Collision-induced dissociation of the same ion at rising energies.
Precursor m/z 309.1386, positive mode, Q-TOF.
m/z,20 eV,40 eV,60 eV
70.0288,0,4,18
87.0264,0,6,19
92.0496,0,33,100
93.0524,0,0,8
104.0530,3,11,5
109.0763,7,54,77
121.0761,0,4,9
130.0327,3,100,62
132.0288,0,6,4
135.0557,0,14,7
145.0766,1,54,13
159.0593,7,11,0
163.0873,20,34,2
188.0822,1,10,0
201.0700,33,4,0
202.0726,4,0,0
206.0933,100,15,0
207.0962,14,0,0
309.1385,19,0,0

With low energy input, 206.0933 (C10H12N3O2+) is the prominent product ion; with high energy input, 92.0496 (C6H6N+) is.
ADDUCT: [M+H]+
FRAGMENTS: 206.0933 C10H12N3O2+; 201.0700 C8H13N2O2S+; 188.0822 C10H10N3O+; 163.0873 C9H11N2O+; 159.0593 C6H11N2OS+; 145.0766 C9H9N2+; 135.0557 C7H7N2O+; 130.0327 C5H8NOS+
FORMULA: C14H20N4O2S
SMILES: Cc1ccc(NC(=O)CCNC(=O)N2CCSCC2)nc1
